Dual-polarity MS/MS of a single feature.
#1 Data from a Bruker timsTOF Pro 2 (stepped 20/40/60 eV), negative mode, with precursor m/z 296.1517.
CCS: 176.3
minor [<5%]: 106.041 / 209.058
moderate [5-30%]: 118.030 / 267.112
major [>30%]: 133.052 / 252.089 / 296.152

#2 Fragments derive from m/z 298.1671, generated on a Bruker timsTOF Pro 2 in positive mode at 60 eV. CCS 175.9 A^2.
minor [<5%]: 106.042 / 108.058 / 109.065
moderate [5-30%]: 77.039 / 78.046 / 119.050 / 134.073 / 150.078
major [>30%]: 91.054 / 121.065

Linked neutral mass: 297.1590 from 296.1517 as [M-H]-; 297.1598 from 298.1671 as [M+H]+
Formula	C16H19N5O
Fragments	from the [M-H]- precursor, 267.112 C14H13N5O-, 252.089 C13H10N5O-, 133.052 C6H5N4-
Name	N-[1-(4-methoxyphenyl)propyl]-3-methyl-[1,2,4]triazolo[4,3-b]pyridazin-6-amine
Smiles	CCC(Nc1ccc2nnc(C)n2n1)c1ccc(OC)cc1
